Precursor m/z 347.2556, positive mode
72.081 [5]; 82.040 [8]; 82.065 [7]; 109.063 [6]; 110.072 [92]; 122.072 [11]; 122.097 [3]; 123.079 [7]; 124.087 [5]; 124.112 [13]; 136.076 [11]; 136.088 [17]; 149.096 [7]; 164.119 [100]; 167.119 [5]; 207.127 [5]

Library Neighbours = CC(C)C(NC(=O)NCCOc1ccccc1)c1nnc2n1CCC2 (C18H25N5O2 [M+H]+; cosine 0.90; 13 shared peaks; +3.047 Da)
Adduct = [M+H]+
Candidate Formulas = C18H30N6O (+0.6 ppm), C13H30F4N6 (+4.4 ppm), C20H36F2S (-6.5 ppm); 14 CHNOPSFCl formulas within 10 ppm
Formula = C18H30N6O
Smiles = CC(C)C(NC(=O)NC1CCN(C2CC2)CC1)c1nnc2n1CCC2
Instrument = Bruker timsTOF Pro 2
Collision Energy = 60 eV
Ccs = 187.1
